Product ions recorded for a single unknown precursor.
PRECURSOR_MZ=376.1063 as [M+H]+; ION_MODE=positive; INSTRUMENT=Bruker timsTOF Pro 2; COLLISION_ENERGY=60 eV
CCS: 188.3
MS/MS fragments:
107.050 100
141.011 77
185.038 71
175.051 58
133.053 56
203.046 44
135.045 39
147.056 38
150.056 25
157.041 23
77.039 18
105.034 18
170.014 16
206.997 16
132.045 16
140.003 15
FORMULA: C18H18ClN3O4
SMILES: COc1ccc(Cc2noc(-c3noc4c3CCCC4)n2)c(Cl)c1OC
